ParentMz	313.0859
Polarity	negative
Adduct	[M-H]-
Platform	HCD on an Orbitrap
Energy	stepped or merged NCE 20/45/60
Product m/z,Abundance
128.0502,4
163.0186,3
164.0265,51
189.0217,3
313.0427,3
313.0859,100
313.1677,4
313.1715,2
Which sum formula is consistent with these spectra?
C16H15ClN4O
Proposed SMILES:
Cc1cc(Cl)cc2cc(C(=O)N3Cc4cnn(C)c4C3)[nH]c12
